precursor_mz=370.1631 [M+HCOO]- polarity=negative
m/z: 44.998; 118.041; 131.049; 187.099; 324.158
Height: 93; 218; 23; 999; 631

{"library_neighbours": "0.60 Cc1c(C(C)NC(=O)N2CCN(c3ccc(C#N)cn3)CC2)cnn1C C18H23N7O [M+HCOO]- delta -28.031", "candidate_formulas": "C16H19N7O (-0.6 ppm), C16H27N3S2 (+0.8 ppm), C13H28NO6P (-1.6 ppm), C11H19F4N7 (+3.4 ppm), C13H20FN7O2 (-4.2 ppm); 17 CHNOPSFCl formulas within 5 ppm", "formula": "C16H19N7O", "fragments": "324.158 C16H18N7O-, 187.099 C10H11N4-, 118.041 C6H4N3-", "smiles": "CCn1cc(NC(=O)N2CCN(c3ccc(C#N)cn3)CC2)cn1", "instrument": "Orbitrap ID-X", "collision_energy": "NCE 15/20/60 merged"}
